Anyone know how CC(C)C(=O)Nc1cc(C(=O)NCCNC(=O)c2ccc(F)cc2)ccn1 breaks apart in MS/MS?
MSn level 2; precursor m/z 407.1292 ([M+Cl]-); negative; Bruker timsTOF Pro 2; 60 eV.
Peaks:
above 30% of base peak	93.046 [C5H5N2-]
5-30%	94.030 136.050 [C6H6N3O-] 138.035 163.088 232.109 [C12H14N3O2-]
